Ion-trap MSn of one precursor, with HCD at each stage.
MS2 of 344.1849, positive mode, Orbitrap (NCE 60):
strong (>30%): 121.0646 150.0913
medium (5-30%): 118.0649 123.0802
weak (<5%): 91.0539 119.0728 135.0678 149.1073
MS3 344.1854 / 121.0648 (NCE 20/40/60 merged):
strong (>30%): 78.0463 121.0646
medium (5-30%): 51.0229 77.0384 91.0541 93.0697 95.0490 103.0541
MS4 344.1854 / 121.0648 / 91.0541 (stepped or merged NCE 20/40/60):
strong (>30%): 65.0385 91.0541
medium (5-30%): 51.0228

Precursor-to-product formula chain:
C20H26NO4+, minus C12H17NO3 gives C8H9O+, minus CH2O gives C7H7+
Adduct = [M+H]+
Formula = C20H25NO4
Smiles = COc1ccc(CCC(=O)NCC(OC)c2cccc(OC)c2)cc1
